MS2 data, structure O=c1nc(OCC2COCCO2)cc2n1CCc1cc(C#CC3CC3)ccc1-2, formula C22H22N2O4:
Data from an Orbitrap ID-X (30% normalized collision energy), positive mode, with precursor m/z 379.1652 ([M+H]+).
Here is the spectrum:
379.1657	5	C22H23N2O4+
279.1134	100	C17H15N2O2+
101.0596	35	C5H9O2+
59.0491	4	C3H7O+
57.0334	23	C3H5O+
45.0335	9	C2H5O+
